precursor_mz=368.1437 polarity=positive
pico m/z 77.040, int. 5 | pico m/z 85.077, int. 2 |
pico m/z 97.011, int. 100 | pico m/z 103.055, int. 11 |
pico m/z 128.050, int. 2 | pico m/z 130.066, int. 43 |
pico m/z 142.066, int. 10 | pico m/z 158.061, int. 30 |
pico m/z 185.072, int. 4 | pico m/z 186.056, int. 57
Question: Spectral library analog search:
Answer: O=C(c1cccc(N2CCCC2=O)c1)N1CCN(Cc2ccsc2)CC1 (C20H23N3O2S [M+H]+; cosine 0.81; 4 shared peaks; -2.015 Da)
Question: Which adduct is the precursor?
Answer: [M+H]+
Question: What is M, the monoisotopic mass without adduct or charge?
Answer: 367.1354
Question: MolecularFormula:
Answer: C20H21N3O2S
Question: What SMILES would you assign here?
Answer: Cc1cccc2c(O)c(C(=O)N3CCN(Cc4cccs4)CC3)cnc12
Question: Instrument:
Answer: Bruker timsTOF Pro 2
Question: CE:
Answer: 60 eV
Question: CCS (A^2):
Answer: 185.1
